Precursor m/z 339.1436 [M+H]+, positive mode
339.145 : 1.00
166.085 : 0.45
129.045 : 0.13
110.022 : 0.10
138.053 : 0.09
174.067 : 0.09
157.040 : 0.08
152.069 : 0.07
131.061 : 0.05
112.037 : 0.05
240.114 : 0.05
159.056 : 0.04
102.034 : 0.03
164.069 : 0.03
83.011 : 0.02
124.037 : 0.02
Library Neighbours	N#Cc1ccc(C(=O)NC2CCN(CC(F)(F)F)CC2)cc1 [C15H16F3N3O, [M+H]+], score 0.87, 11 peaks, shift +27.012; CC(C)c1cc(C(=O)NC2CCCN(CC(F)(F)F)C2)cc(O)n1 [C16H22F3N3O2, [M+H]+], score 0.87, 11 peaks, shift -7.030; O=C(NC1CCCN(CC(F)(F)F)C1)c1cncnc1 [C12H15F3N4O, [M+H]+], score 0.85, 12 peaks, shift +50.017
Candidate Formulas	C14H22F3N2O2P (-2.3 ppm), C16H17F3N4O (+2.6 ppm), C11H24ClN6O2P (-7.0 ppm), C13H21F3N4OS (-7.4 ppm), C18H20F2O4 (+9.9 ppm); 56 CHNOPSFCl formulas within 10 ppm
Formula	C16H17F3N4O
Precursor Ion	C16H18F3N4O+
Groups	amide; tertiary amine; pyridine; piperidine; trifluoromethyl
Smiles	O=C(NC1CCCN(CC(F)(F)F)C1)c1ccnc2ccncc12
Instrument	Bruker timsTOF Pro 2
Collision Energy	stepped 20/40/60 eV
Ccs	176.0
